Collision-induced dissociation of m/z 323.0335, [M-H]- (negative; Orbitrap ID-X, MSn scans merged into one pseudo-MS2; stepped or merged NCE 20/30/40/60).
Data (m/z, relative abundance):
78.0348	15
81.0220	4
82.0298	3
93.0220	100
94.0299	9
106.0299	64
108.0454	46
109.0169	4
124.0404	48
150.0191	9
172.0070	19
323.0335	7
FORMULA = C13H12N2O6S
SMILES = COc1cncc(S(=O)(=O)Nc2ccc(C(=O)O)cc2O)c1
